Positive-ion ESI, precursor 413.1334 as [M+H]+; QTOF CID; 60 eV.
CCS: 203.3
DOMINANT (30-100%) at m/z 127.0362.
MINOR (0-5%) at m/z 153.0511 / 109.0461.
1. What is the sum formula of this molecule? C19H22F2N2O4S
2. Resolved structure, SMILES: CN(C)S(=O)(=O)c1ccc(C(=O)NC2(c3ccc(F)cc3F)CCCCC2)o1
